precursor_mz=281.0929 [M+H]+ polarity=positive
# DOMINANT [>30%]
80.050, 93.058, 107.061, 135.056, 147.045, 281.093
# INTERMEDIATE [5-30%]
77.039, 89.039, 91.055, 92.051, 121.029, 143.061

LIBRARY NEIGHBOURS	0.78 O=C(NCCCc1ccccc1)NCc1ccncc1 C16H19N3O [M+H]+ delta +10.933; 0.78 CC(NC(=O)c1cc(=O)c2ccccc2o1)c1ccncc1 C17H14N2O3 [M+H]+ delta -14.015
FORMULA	C16H12N2O3
PRECURSOR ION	C16H13N2O3+
FRAGMENTS	147.045 C9H7O2+, 107.061 C6H7N2+, 80.050 C5H6N+
SMILES	O=C(NCc1ccncc1)c1cc(=O)c2ccccc2o1
NAME	4-oxo-N-[(pyridin-4-yl)methyl]-4H-chromene-2-carboxamide
INSTRUMENT	Bruker timsTOF Pro 2
COLLISION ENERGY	40 eV
CCS	176.1
